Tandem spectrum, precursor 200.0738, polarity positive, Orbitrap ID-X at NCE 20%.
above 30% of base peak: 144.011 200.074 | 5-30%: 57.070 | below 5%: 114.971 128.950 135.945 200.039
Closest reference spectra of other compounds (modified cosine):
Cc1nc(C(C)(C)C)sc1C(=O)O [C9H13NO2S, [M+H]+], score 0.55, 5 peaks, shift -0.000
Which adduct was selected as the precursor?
[M+H]+
Which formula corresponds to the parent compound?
C9H13NO2S
What's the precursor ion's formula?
C9H14NO2S+
Is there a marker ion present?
57.070 = butyl cation
Elucidated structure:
C(C)(C)(C)Cc1ncc(C(=O)O)s1
